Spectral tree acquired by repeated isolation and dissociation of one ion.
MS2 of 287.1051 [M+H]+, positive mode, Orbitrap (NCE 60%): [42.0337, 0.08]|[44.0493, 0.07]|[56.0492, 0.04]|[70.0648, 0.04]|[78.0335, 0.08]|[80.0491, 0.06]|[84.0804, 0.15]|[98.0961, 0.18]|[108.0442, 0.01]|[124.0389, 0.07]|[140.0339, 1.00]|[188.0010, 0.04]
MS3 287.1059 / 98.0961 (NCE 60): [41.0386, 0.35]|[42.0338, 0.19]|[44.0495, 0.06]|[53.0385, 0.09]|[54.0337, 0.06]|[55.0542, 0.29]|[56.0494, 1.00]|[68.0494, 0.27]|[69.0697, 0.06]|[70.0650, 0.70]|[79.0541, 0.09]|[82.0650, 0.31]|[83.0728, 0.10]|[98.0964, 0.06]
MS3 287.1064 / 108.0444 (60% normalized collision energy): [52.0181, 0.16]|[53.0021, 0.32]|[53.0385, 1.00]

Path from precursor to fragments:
C12H19N2O4S+, minus C6H7NO4S gives C6H12N+
C12H19N2O4S+, minus C6H13NO3S gives C6H6NO+
1. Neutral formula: C12H18N2O4S
2. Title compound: 1-METHYL-4-[(3-METHYLPIPERIDIN-1-YL)SULFONYL]-1H-PYRROLE-2-CARBOXYLIC ACID
3. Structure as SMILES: CC1CCCN(S(=O)(=O)c2cc(C(=O)O)n(C)c2)C1
